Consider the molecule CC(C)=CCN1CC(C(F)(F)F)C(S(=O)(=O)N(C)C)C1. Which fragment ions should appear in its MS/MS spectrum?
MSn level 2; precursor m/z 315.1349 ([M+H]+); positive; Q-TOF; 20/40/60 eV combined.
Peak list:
over 30%: [247.073 [C7H14F3N2O2S+],138.053 [C5H7F3N+]]
5 to 30%: [202.015 [C5H7F3NO2S+],69.070 [C5H9+],315.135 [C12H22F3N2O2S+],98.040,249.070]
up to 5%: [91.036 [C4H5F2+]]
